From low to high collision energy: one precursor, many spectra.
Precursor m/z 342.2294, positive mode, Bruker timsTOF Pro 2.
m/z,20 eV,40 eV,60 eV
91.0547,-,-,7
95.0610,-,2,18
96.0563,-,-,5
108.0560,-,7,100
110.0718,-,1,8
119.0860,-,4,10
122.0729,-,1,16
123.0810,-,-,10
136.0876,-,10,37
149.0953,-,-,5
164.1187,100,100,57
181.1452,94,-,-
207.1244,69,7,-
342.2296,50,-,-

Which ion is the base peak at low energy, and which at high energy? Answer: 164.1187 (C9H14N3+) and 108.0560 (C5H6N3+), respectively.
1. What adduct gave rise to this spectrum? [M+H]+
2. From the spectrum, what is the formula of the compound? C19H27N5O
3. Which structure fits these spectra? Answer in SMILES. c1(C)cccc(CCNC(=O)NC2CCCN(c3cnn(C)c3)C2)c1
